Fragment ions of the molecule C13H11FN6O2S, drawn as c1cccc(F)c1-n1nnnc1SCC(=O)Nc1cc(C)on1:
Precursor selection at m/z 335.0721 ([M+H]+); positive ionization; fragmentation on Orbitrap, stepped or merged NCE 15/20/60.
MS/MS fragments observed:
202.0976 49
171.0222 999
143.0271 303
141.9955 49
129.0114 468
128.0162 39
127.0498 46
125.0341 119
116.0161 118
109.0392 37
103.0208 458
101.0164 36
87.9848 67
86.0055 48
84.0440 475
59.9899 76
44.9791 180
43.0177 360
42.0336 66
